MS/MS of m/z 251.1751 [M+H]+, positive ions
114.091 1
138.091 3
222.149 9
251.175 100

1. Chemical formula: C14H22N2O2
2. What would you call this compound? 3-{6-azaspiro[2.5]octane-1-carbonyl}-8-oxa-3-azabicyclo[3.2.1]octane
3. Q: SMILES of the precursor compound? C12(CCNCC1)CC2C(=O)N1CC2CCC(C1)O2
4. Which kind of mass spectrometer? Orbitrap ID-X
5. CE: NCE 20%
